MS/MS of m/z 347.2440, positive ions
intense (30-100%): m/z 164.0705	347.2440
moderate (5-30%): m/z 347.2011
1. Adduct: [M+H]+
2. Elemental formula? C19H30N4O2
3. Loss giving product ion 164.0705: C10H21N3
4. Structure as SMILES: CCOc1cc(C(=O)N2CCC(N3CCN(C)CC3)CC2)ccc1N
5. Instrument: Orbitrap ID-X
6. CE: NCE 20%
